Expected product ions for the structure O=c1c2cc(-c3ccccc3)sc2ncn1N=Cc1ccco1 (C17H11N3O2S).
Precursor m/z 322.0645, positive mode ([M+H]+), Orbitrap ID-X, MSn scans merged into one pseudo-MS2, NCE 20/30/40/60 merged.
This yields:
Dominant, >30% at m/z 229.0431 [C12H9N2OS+].
Intermediate, 5-30% at m/z 94.0285 [C5H4NO+], 130.0651, 140.0494, 147.0262, 186.0372, 202.0321, 322.0646 [C17H12N3O2S+].
